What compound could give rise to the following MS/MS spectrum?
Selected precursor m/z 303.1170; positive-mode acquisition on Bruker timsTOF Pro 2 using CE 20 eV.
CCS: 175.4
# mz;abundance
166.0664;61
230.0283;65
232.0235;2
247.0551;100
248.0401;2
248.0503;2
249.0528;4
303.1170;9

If [M+H]+ is correct, the neutral compound is 303.1170 - 1.0073 = 302.1097 Da.
Mass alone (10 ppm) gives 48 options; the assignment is C13H19FN2O3S, error -1.1 ppm, RDBE 5.
Assign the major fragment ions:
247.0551 C9H12FN2O3S+, loss of butene (C4H8)
230.0283 C9H9FNO3S+, loss of C4H11N
166.0664 C9H9FNO+, loss of C4H11NO2S
Q: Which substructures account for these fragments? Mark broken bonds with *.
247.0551 *NS(=O)(=O)c1cc(NC(=O)CC)ccc1F
230.0283 *S(=O)(=O)c1cc(NC(=O)CC)ccc1F
166.0664 *c1cc(NC(=O)CC)ccc1F
This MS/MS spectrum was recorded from CCC(=O)Nc1ccc(F)c(S(=O)(=O)NC(C)(C)C)c1, which has the formula C13H19FN2O3S.
